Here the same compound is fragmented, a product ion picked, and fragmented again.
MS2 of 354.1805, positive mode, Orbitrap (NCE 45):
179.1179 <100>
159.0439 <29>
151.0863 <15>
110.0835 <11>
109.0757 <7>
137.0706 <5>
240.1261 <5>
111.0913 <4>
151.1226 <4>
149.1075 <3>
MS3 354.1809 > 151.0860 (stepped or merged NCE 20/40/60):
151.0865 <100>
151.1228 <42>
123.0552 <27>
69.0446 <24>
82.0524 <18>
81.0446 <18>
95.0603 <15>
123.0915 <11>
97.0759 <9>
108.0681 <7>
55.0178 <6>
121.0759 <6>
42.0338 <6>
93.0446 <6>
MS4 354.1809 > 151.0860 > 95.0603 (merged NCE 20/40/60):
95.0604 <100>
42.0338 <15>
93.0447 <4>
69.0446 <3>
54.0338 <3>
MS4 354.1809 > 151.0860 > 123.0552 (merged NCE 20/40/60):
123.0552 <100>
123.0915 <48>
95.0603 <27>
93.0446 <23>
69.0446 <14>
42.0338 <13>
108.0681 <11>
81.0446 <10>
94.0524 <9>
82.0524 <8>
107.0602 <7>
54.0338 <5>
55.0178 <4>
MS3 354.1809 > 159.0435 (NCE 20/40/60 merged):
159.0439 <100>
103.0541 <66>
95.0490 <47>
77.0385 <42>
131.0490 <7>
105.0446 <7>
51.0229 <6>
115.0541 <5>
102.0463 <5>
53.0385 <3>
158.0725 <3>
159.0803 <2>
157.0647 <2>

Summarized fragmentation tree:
C20H24N3O3+ -(C12H13NO2)-> C8H11N2O+ -(C3H4O)-> C5H7N2+
C20H24N3O3+ -(C12H13NO2)-> C8H11N2O+ -(C2H4)-> C6H7N2O+
C20H24N3O3+ -(C10H17N3O)-> C10H7O2+
Question: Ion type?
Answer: [M+H]+
Question: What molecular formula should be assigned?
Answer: C20H23N3O3
Question: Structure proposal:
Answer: CCn1ccnc1C1OCCCC1NC(=O)c1oc2ccccc2c1C
